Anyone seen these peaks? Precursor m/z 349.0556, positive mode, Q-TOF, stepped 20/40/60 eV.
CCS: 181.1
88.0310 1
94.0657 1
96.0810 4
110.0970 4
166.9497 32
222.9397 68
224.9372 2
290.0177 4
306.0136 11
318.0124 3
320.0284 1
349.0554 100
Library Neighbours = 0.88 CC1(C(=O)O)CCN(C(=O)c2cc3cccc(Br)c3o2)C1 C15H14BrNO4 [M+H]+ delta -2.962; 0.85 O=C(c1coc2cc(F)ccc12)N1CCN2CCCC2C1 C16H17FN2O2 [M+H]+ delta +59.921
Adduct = [M+H]+
Formula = C16H17BrN2O2
Smiles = CN1CC2(CCN(C(=O)c3cc4cccc(Br)c4o3)C2)C1
